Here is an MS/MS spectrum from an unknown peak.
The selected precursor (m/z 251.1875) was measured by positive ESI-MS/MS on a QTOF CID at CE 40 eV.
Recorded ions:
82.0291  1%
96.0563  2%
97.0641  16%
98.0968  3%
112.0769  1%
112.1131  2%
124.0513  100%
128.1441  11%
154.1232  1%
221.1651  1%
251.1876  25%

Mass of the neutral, [M+H]+ basis: 251.1875 - 1.0073 = 250.1802 Da
Candidate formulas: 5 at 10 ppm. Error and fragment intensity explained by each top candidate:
C10H23FN4O2 -1.1 ppm, 12%
C11H27N2O2P -3.2 ppm, 85%
C13H22N4O +3.4 ppm, 100%
C12H27ClN2O -3.9 ppm, 80%
On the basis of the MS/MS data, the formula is C13H22N4O (+3.4 ppm; 5 rings and double bonds).
Candidate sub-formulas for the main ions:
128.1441 C8H18N+, loss of C5H5N3O
124.0513 C5H6N3O+, loss of C8H17N
97.0641 C6H9O+, loss of C7H14N4
Annotation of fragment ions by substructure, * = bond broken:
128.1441 *N1CCC(C)C(C)(C)C1
124.0513 *C(=O)Cc1cnnn1C
Verdict: CC1CCN(C(=O)Cc2cnnn2C)CC1(C)C (formula C13H22N4O).
